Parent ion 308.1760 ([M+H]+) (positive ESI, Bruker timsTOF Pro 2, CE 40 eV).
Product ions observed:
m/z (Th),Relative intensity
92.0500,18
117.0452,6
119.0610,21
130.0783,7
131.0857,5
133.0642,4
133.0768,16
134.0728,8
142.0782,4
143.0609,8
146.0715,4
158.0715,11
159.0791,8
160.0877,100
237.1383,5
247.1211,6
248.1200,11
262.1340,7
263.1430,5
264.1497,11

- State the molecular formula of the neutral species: C19H21N3O
- Predicted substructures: aniline nitrogen; nitrile; benzene ring; pyridine; morpholine
- Resolved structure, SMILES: Cc1ccc(C2CN(c3nc(C)ccc3C#N)CCO2)c(C)c1
